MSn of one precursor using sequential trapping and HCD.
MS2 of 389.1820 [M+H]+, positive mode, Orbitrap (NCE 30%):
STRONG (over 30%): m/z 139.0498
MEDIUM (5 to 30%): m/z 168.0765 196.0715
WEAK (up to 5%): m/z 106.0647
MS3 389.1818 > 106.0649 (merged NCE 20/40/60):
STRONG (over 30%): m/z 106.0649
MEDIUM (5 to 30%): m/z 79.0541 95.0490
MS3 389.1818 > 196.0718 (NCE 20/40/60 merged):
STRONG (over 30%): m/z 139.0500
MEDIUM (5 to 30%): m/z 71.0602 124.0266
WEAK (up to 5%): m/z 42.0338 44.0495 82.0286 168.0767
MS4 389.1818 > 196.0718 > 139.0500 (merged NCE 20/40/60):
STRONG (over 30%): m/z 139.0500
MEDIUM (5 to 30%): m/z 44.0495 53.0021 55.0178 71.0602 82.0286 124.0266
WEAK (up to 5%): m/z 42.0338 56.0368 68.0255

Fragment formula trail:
C19H25N4O5+ -(C12H17N3O5)-> C7H8N+
C19H25N4O5+ -(C11H15NO2)-> C8H10N3O3+ -(C2H3NO)-> C6H7N2O2+
formula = C19H24N4O5
smiles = CCCCOC(=O)c1ccc(NC(=O)CNC(=O)c2cn(C)nc2OC)cc1
